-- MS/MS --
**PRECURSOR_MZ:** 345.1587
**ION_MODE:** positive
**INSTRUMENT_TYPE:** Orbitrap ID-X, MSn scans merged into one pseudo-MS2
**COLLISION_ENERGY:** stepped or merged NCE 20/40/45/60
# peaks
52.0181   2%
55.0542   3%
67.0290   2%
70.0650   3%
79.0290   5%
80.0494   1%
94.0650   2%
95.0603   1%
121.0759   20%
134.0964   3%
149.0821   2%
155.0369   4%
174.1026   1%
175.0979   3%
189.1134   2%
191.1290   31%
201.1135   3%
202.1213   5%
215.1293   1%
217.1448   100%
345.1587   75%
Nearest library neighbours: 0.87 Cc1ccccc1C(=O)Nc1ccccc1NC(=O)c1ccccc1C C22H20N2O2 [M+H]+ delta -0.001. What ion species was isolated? [M+H]+. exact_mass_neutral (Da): 344.1516. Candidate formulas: C17H21ClN6 (-0.6 ppm), C14H30ClO5P (-1.5 ppm), C15H25FN4S2 (+2.8 ppm); 30 CHNOPSFCl formulas within 5 ppm. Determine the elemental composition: C17H21ClN6. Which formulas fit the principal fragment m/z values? 217.1448 C12H17N4+; 202.1213 C11H14N4+; 191.1290 C10H15N4+; 175.0979 C9H11N4+; 155.0369 C7H8ClN2+; 121.0759 C7H9N2+; 79.0290 C4H3N2+; 70.0650 C4H8N+. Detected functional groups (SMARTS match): pyridine; piperazine; pyrrolidine; pyrimidine; aryl chloride. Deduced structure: Clc1cnccc1N1CCN(c2cc(N3CCCC3)ncn2)CC1. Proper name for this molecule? 4-[4-(3-CHLOROPYRIDIN-4-YL)PIPERAZIN-1-YL]-6-(PYRROLIDIN-1-YL)PYRIMIDINE.
